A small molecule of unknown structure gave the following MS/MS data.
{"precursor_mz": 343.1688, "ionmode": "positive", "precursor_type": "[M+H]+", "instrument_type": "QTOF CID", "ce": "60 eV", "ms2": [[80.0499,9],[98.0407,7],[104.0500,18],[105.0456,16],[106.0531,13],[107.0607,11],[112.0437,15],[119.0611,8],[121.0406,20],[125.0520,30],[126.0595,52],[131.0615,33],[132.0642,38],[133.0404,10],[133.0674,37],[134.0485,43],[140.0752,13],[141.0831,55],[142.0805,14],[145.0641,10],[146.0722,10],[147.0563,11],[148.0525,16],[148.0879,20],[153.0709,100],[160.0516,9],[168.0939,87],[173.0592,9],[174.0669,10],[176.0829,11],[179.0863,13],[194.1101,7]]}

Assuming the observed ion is [M+H]+, M is 343.1688 - 1.0073 = 342.1615 Da.
Got 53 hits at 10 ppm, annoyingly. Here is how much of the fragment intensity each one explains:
C14H20F2N6O2 -0.2 ppm, 75%
C15H24FN4O2P -1.7 ppm, 86%
C17H19FN6O +3.2 ppm, 86%
C14H23FN6OS -6.7 ppm, 76%
Coverage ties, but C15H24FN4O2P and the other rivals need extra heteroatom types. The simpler C17H19FN6O is right (+3.2 ppm; RDBE 11).
With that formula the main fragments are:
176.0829 C9H10N3O+, loss of C8H10FN3
168.0939 C8H11FN3+, loss of C9H9N3O
148.0525 C7H6N3O+, loss of C10H14FN3
147.0563 C8H7N2O+, loss of C9H13FN4
133.0404 C7H5N2O+, loss of C10H15FN4
126.0595 C6H7FN2+, loss of C11H13N4O
125.0520 C6H6FN2+, loss of C11H14N4O
112.0437 C5H5FN2+, loss of C12H15N4O
107.0607 C6H7N2+, loss of C11H13FN4O
Putative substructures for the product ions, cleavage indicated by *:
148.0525 *N(*)c1cccc2[nH]c(=O)[nH]c12
133.0404 *c1cccc2[nH]c(=O)[nH]c12
126.0595 *c1ncnc(CC)c1F
125.0520 *c1ncnc(CC)c1F
Structure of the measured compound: 4-[4-(6-ethyl-5-fluoropyrimidin-4-yl)piperazin-1-yl]-2,3-dihydro-1H-1,3-benzodiazol-2-one, C17H19FN6O, CCc1ncnc(N2CCN(c3cccc4[nH]c(=O)[nH]c34)CC2)c1F.
